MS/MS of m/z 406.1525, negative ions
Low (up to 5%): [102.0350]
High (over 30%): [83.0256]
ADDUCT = [M-H]-
CANDIDATE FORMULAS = C21H21N5O4 (+1.0 ppm), C15H22N9O3P (+3.6 ppm), C17H27ClFN3O5 (-6.3 ppm), C18H31Cl2N3OS (+8.1 ppm), C16H24ClF6N3 (+8.6 ppm); 126 CHNOPSFCl formulas within 10 ppm
FORMULA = C21H21N5O4
PRECURSOR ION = C21H20N5O4-
FRAGMENTS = 83.0256 C3H3N2O-
SMILES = Cc1nc(C2(NC(=O)c3cc(-c4ccco4)nc4onc(C)c34)CCCCC2)no1
INSTRUMENT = Bruker timsTOF Pro 2
COLLISION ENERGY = 60 eV
CCS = 199.4
